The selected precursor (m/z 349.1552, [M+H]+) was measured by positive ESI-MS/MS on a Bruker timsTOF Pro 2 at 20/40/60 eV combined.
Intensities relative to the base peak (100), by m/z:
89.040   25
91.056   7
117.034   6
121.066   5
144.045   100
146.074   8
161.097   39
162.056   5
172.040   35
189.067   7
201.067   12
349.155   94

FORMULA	C21H20N2O3
SMILES	COc1cccc(C2CCCN2C(=O)c2cc3ccccc3c(=O)[nH]2)c1
